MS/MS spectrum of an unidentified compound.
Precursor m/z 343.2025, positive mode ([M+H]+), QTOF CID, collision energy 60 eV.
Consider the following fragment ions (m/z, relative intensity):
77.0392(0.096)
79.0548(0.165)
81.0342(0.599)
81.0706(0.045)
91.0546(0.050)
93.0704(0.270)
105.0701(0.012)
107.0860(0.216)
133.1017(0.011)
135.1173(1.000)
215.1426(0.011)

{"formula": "C20H26N2O3", "smiles": "O=C(NC12CC3CC(CC(C3)C1)C2)C1CC(=O)N(Cc2ccco2)C1"}
